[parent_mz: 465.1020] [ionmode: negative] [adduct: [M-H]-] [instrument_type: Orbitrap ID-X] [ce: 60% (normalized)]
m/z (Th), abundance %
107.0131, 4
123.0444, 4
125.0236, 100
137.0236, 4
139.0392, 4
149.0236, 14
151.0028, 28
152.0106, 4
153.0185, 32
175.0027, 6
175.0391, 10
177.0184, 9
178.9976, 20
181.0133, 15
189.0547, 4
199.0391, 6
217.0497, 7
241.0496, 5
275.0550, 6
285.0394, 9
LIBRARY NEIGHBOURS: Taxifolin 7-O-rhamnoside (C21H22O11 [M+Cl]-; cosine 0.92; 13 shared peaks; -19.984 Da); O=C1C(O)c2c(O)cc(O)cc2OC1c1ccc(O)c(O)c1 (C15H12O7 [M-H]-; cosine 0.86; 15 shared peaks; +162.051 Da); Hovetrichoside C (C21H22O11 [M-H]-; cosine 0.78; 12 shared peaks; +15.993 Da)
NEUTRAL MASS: 466.1111
CANDIDATE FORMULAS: C16H21F6N2O5P (+0.1 ppm), C16H22ClF2N6O4P (-0.9 ppm), C13H14F4N10O5 (+1.7 ppm), C21H22O12 (-4.0 ppm); 195 CHNOPSFCl formulas within 5 ppm
FORMULA: C21H22O12
CLASS: Flavonoids
NP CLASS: Shikimates and Phenylpropanoids / Flavonoids / Dihydroflavonols
SMILES: O=C1c2c(O)cc(OC3OC(CO)C(O)C(O)C3O)cc2OC(c2ccc(O)c(O)c2)C1O
NAME: Taxifolin 7-glucoside
